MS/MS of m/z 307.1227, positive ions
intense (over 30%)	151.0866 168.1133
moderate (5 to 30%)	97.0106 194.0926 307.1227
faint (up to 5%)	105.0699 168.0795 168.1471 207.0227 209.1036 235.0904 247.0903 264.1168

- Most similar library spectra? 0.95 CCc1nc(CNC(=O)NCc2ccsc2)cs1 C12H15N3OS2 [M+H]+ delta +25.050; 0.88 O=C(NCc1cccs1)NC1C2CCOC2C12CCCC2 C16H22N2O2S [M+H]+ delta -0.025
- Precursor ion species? [M+H]+
- Formula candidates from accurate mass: C14H24ClO3P (+0.9 ppm), C8H17F3N4O5 (+1.0 ppm), C14H18N4O2S (+1.2 ppm); 21 CHNOPSFCl formulas within 5 ppm
- Which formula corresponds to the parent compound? C14H18N4O2S
- For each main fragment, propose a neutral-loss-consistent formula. 194.0926 C9H12N3O2+; 168.1133 C8H14N3O+; 151.0866 C8H11N2O+; 97.0106 C5H5S+
- Total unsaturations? 8
- Structure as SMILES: Cn1nc(CNC(=O)NCc2cccs2)c2c1CCOC2
- Which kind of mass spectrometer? Orbitrap ID-X
- CE: 15% (normalized)
